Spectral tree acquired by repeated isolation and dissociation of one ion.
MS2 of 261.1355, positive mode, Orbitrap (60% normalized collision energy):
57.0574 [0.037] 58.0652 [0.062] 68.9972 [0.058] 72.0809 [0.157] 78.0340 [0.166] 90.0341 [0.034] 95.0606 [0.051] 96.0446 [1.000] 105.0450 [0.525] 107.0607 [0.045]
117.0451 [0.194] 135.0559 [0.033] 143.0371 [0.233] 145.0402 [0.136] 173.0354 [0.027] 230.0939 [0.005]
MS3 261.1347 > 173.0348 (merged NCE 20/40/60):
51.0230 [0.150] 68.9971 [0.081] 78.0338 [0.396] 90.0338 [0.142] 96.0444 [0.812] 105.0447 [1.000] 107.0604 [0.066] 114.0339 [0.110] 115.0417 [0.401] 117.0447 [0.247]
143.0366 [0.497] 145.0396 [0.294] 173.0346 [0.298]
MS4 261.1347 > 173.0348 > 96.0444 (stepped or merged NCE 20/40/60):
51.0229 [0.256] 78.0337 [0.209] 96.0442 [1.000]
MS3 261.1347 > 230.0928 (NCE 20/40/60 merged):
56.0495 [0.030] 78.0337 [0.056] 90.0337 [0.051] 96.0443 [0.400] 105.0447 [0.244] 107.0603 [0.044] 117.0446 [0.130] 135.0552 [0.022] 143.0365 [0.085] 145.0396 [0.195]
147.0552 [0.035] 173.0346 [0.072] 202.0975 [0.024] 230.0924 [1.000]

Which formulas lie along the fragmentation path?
C13H17N4O2+ -(C4H12N2)-> C9H5N2O2+
C13H17N4O2+ -(CH5N)-> C12H12N3O2+
1. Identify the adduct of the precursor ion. [M+H]+
2. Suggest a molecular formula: C13H16N4O2
3. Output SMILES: CNC(C)CNC(=O)c1cc(-c2ccccn2)no1
